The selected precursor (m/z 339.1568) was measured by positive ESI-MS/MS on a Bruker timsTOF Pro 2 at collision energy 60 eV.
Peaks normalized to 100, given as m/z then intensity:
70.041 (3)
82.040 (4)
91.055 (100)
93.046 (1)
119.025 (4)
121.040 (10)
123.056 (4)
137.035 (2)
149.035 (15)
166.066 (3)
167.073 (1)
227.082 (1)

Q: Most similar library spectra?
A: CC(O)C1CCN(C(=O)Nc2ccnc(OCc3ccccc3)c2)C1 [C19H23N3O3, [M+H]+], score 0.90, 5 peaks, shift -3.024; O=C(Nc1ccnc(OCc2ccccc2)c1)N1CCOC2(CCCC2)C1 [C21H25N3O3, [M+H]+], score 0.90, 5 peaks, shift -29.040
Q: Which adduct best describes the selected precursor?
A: [M+H]+
Q: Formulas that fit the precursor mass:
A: C17H18N6O2 (+1.2 ppm), C13H26N2O6S (-4.8 ppm), C11H23ClN6O4 (+7.7 ppm); 54 CHNOPSFCl formulas within 10 ppm
Q: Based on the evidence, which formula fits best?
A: C17H18N6O2
Q: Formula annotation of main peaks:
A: 149.035 C7H5N2O2+, 121.040 C6H5N2O+, 119.025 C6H3N2O+, 91.055 C7H7+, 82.040 C3H4N3+
Q: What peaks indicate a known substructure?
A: 91.055 = benzyl/tropylium
Q: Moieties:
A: urea; benzene ring; pyridine
Q: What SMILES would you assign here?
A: CN(Cc1nnc[nH]1)C(=O)Nc1ccnc(OCc2ccccc2)c1
Q: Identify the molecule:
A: 1-[2-(benzyloxy)pyridin-4-yl]-3-methyl-3-[(4H-1,2,4-triazol-3-yl)methyl]urea
